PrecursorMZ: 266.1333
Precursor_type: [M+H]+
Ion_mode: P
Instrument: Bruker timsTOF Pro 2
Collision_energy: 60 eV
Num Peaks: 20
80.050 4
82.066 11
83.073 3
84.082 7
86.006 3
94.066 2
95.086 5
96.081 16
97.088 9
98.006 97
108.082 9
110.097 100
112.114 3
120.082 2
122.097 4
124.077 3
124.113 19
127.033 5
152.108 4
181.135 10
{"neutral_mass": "265.1249", "precursor_ion": "C13H20N3OS+", "formula": "C13H19N3OS", "rdbe": "6", "groups": "amide; tertiary amine; piperidine; thiazole", "smiles": "O=C(NCc1nccs1)C12CCCN(CCC1)C2"}
